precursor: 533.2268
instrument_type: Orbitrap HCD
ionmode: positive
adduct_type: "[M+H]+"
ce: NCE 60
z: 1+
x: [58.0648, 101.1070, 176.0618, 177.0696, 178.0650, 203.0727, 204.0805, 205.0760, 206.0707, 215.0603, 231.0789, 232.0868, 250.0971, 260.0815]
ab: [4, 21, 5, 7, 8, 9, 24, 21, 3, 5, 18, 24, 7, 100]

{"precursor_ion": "C29H28F3N6O+", "fragments": "260.0815 C16H10N3O+, 232.0868 C15H10N3+, 101.1070 C5H13N2+", "formula": "C29H27F3N6O", "smiles": "Cc1ccc(C(=O)Nc2ccc(CN3CCN(C)CC3)c(C(F)(F)F)c2)cc1C#Cc1cnc2[nH]ncc2c1"}
